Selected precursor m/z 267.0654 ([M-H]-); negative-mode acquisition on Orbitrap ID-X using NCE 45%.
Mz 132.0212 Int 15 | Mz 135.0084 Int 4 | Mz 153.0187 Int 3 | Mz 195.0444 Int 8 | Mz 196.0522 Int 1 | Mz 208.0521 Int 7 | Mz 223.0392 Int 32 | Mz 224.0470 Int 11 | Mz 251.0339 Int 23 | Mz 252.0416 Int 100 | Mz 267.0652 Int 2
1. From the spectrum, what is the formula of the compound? C16H12O4
2. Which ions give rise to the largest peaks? 252.0416 C15H8O4-, 251.0339 C15H7O4-, 224.0470 C14H8O3-, 223.0392 C14H7O3-, 208.0521 C14H8O2-, 132.0212 C8H4O2-
3. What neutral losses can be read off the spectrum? CH3 (a methyl radical) to 252.0416
4. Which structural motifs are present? phenol; methoxy; benzene ring
5. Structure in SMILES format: COc1ccc(-c2coc3cc(O)ccc3c2=O)cc1
6. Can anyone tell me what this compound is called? formononetin
7. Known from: Trifolium pratense, Dalbergia odorifera, Sophora flavescens, Dalbergia spruceana, among others
